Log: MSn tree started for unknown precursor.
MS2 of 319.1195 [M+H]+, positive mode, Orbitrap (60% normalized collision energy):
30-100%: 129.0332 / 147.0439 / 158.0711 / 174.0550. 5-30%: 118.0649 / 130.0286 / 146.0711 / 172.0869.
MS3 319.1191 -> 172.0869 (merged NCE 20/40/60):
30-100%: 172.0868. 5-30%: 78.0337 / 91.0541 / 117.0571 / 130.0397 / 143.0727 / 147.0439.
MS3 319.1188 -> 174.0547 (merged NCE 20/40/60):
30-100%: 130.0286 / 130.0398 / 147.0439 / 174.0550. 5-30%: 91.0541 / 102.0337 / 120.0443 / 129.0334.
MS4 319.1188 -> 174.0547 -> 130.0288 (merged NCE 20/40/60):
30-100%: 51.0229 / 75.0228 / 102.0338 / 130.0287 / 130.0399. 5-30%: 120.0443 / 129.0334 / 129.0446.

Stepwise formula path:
C18H15N4O2+ -(C8H5NO2)-> C10H10N3+
C18H15N4O2+ -(C8H7N3)-> C10H8NO2+ -(C2H4O)-> C8H4NO+
1. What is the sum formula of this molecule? C18H14N4O2
2. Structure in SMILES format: O=C1c2ccccc2C(=O)N1CCn1ccc(-c2cccnc2)n1
3. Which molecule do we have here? 2-{2-[3-(pyridin-3-yl)-1H-pyrazol-1-yl]ethyl}-2,3-dihydro-1H-isoindole-1,3-dione
